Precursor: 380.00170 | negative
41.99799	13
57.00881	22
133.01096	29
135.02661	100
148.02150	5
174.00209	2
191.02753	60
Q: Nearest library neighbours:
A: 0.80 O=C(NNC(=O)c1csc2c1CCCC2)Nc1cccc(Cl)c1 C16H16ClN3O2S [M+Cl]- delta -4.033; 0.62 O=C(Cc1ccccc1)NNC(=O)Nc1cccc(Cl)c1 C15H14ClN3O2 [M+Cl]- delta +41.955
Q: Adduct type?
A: [M+Cl]-
Q: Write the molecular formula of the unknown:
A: C16H12ClN3O2S
Q: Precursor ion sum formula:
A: C16H12Cl2N3O2S-
Q: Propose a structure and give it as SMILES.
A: O=C(NNC(=O)c1csc2ccccc12)Nc1cccc(Cl)c1
Q: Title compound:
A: 2-(1-benzothien-3-ylcarbonyl)-N-(3-chlorophenyl)hydrazinecarboxamide
Q: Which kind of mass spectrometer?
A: Orbitrap ID-X
Q: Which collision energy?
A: NCE 60
